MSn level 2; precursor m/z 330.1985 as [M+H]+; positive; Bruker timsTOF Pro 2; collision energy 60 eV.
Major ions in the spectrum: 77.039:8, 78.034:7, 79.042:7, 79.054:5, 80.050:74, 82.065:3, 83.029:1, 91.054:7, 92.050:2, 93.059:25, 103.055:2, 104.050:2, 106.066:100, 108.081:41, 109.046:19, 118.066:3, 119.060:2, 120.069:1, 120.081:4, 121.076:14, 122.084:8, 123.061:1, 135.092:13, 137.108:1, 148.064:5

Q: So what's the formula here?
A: C19H24FN3O
Q: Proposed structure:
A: CC(c1cccnc1)N(C)C(=O)NCC(C)(C)c1ccc(F)cc1
